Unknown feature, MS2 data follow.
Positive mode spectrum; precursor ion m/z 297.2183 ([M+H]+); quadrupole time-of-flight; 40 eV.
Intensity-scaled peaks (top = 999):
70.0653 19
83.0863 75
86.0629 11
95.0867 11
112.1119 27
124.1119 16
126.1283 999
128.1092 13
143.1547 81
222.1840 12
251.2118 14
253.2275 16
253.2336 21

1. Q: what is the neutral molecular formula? C16H28N2O3
2. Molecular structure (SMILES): CC(NC(=O)C(C(=O)O)C1CCCC1)C1CCN(C)CC1
